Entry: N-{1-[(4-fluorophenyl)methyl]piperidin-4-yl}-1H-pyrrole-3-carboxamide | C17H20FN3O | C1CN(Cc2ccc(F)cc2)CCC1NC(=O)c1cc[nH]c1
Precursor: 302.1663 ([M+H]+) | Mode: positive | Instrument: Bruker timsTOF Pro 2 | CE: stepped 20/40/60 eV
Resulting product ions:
intense | 94.0294 [C5H4NO+], 109.0454 [C7H6F+], 192.1191 [C12H15FN+], 209.1456 [C12H18FN2+], 302.1674 [C17H21FN3O+]
moderate | 83.0302
